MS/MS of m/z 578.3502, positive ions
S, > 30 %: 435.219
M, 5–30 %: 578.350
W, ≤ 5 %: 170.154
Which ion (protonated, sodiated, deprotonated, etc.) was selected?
[M+H]+
Elemental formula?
C33H44FN5O3
Annotated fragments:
435.219 C25H28FN4O2+; 170.154 C10H20NO+
Molecule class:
Benzenoids > Benzene and substituted derivatives > Benzoic acids and derivatives
Connectivity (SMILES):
CC(C)NC(=O)C1CCC(n2c(NC(=O)c3ccc(F)cc3)nc3ccc(CN4CCC(C(C)(C)O)CC4)cc32)CC1
Compound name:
Belizatinib
Instrument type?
Orbitrap ID-X
Collision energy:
NCE 20
